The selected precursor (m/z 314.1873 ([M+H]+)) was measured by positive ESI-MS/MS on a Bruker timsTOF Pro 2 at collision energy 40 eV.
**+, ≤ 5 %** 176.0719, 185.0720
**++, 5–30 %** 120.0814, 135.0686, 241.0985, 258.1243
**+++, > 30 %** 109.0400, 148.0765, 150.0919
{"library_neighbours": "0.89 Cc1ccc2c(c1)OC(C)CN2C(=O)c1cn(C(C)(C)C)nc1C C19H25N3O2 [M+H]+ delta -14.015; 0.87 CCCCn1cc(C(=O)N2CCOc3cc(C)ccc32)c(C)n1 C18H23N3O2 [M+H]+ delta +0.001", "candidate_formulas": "C18H23N3O2 (+3.2 ppm), C12H25F2N3O4 (-4.1 ppm), C11H28FN5S2 (+9.6 ppm); 26 CHNOPSFCl formulas within 10 ppm", "formula": "C18H23N3O2", "fragments": "258.1243 C14H16N3O2+, 150.0919 C9H12NO+, 148.0765 C9H10NO+, 120.0814 C8H10N+, 109.0400 C5H5N2O+", "smiles": "Cc1ccc2c(c1)OCCN2C(=O)c1cnn(C(C)(C)C)c1C", "name": "4-(1-tert-butyl-5-methyl-1H-pyrazole-4-carbonyl)-7-methyl-3,4-dihydro-2H-1,4-benzoxazine"}
